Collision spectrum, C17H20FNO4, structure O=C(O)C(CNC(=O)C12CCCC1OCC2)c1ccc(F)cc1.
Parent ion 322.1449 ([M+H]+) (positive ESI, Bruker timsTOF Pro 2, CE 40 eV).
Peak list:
83.0861		100
111.0808		89
93.0704		44
139.0760		21
121.0452		17
91.0545		16
77.0391		15
138.0715		15
95.0865		9
164.0509		9
69.0707		6
125.0405		5
CCS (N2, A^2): 170.4
